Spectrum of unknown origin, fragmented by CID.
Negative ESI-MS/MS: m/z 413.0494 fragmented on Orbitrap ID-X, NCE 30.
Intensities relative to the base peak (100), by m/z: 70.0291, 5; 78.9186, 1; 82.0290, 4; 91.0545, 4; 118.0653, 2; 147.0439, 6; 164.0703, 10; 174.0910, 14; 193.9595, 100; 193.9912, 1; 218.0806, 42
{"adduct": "[M-H]-", "formula": "C20H19BrN2O3", "smiles": "O=C(CCn1ccc2cc(Br)ccc21)NC(Cc1ccccc1)C(=O)O"}
